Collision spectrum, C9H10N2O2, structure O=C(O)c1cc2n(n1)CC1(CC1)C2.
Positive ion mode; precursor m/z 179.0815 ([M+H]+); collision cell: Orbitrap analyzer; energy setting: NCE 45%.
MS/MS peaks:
77.0384 20
79.0177 32
79.0540 100
95.0490 46
103.0541 50
105.0697 13
161.0709 21
179.0815 38
